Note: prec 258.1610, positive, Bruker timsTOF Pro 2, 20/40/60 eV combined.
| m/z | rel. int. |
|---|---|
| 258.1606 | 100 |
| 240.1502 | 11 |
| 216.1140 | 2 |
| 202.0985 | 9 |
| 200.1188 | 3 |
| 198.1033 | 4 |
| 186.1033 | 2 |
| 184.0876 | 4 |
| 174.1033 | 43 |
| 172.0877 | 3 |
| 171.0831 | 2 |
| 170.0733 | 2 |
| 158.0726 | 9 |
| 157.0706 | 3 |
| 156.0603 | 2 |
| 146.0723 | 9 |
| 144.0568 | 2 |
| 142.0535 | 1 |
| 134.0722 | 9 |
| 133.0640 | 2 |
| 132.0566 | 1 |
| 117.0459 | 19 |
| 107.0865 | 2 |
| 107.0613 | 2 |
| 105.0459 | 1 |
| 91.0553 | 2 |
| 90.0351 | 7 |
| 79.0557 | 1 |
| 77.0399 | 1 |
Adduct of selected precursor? [M+H]+
What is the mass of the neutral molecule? 257.1528
Proposed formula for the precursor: C15H20N3O+
Label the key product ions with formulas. 240.1502 C15H18N3+; 174.1033 C10H12N3+; 117.0459 C7H5N2+
m/z 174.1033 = C10H12N3+
Identify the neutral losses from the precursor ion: H2O (water) to 240.1502
Which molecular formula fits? C15H19N3O
What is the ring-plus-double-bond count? 8
Substructure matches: aniline nitrogen; nitrile; pyridine; morpholine
Structure, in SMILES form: Cc1ccc(C#N)nc1N1CC(C)OC(C2CC2)C1
